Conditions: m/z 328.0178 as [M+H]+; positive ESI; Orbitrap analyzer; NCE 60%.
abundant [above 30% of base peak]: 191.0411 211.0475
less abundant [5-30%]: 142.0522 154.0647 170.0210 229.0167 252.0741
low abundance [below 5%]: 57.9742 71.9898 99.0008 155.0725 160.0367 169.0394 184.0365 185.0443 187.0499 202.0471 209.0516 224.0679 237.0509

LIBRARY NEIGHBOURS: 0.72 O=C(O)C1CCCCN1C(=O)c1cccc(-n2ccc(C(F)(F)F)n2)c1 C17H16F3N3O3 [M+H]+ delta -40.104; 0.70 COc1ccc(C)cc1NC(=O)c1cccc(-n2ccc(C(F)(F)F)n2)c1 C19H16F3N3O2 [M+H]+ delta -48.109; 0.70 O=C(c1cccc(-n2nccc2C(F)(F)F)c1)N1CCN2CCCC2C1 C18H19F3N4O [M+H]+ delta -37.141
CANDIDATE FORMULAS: C13H8F3N3S2 (-2.0 ppm), C12H11Cl2N5S (-2.1 ppm), C10H15ClNO5PS (+2.5 ppm), C9H17Cl2F2NOS2 (+2.6 ppm), C9H14ClN3O4S2 (-2.8 ppm); 47 CHNOPSFCl formulas within 5 ppm
FORMULA: C13H8F3N3S2
SMILES: Cc1nnc(Sc2ccnc3cc(C(F)(F)F)ccc23)s1
